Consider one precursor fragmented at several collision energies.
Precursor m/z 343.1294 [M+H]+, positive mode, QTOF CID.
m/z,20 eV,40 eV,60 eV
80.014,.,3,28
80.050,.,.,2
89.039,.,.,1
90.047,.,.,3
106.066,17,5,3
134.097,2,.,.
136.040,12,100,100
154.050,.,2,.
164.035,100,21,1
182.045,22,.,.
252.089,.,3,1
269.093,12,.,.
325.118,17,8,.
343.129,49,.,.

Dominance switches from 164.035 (C8H6NO3+) to 136.040 (C7H6NO2+) across the collision energy range.
Main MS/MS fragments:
325.118 C18H17N2O4+; 269.093 C15H13N2O3+; 164.035 C8H6NO3+; 136.040 C7H6NO2+; 106.066 C7H8N+; 80.014 C4H2NO+
What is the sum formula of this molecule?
C18H18N2O5
Putative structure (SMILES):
CC(Cc1ccc(NC(=O)c2ccc3c(n2)OCCO3)cc1)C(=O)O
Name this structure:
3-(4-{2H,3H-[1,4]dioxino[2,3-b]pyridine-6-amido}phenyl)-2-methylpropanoic acid
